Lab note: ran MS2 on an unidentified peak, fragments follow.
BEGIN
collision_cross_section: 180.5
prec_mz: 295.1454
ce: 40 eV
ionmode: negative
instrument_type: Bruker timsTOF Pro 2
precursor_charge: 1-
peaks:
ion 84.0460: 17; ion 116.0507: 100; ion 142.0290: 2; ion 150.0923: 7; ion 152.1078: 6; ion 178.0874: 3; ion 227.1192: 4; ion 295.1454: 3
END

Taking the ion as [M-H]-, the neutral mass is 295.1454 + 1.0073 = 296.1527 Da.
Only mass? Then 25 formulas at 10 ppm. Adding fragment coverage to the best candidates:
C18H20N2O2 +0.7 ppm, 86%
C15H21FN2O3 -3.2 ppm, 83%
C11H17FN8O +5.9 ppm, 86%
Equal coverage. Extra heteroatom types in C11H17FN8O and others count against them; C18H20N2O2 stands (+0.7 ppm, RDBE 10).
With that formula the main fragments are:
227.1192 C14H15N2O-, loss of C4H4O
152.1078 C9H14NO-, loss of C9H5NO
150.0923 C9H12NO-, loss of C9H7NO
116.0507 C8H6N-, loss of C10H13NO2
84.0460 C4H6NO-, loss of C14H13NO
Substructures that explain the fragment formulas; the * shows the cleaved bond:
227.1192 *N1CCC(C(=O)Nc2cccc(C#C)c2)CC1
152.1078 *C1CCN(C(=O)C2CC2)CC1
150.0923 *C1CCN(C(=O)C2CC2)CC1
116.0507 *Nc1cccc(C#C)c1
In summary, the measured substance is N(C(=O)C1CCN(C(=O)C2CC2)CC1)c1cccc(C#C)c1, of composition C18H20N2O2.
